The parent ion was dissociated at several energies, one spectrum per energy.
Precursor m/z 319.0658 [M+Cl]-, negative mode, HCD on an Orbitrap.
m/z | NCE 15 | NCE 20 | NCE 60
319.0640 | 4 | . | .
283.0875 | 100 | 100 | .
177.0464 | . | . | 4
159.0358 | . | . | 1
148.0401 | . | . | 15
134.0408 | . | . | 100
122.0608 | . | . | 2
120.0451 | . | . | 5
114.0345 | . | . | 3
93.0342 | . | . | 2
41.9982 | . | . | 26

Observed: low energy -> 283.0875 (C16H12FN2O2-) base peak; high energy -> 134.0408 (C8H5FN-) base peak.
Fragments	283.0875 C16H12FN2O2-; 148.0401 C8H6NO2-; 134.0408 C8H5FN-; 41.9982 CNO-
Formula	C16H13FN2O2
Smiles	O=C(NCc1cccc(O)c1)c1cc2cc(F)ccc2[nH]1
